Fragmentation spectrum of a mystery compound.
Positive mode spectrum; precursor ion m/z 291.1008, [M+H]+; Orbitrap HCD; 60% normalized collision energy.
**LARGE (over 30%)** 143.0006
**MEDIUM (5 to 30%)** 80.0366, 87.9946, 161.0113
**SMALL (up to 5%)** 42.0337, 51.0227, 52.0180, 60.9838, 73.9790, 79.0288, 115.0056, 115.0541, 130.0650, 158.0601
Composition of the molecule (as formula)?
C14H15ClN4O
Assigned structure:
Cn1ncc(Cl)c1C(=O)NC1Cc2ccccc2C1N
